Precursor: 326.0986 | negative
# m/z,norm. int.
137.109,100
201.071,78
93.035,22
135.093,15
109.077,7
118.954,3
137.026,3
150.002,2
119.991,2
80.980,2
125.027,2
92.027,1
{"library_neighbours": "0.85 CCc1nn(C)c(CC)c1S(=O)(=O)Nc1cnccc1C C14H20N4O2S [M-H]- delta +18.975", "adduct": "[M-H]-", "formula": "C14H18FN3O3S", "fragments": "201.071 C8H13N2O2S-; 137.109 C8H13N2-; 93.035 C6H5O-", "smiles": "CCc1nn(C)c(CC)c1S(=O)(=O)Nc1cc(F)ccc1O", "instrument": "Bruker timsTOF Pro 2", "collision_energy": "40 eV", "ccs": "169.6"}
